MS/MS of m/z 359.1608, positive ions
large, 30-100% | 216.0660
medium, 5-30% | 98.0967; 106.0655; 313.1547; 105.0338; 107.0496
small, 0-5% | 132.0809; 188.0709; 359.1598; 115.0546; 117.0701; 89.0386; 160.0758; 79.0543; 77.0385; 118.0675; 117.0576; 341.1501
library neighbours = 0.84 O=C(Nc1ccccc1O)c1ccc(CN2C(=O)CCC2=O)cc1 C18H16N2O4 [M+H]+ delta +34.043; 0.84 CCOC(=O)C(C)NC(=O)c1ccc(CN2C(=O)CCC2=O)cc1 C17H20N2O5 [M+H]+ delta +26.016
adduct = [M+H]+
formula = C19H22N2O5
precursor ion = C19H23N2O5+
groups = carboxylic acid; amide; imide; benzene ring
smiles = O=C(NC1(C(=O)O)CCCCC1)c1ccc(CN2C(=O)CCC2=O)cc1
instrument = Bruker timsTOF Pro 2
collision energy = 20/40/60 eV combined
ccs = 191.5
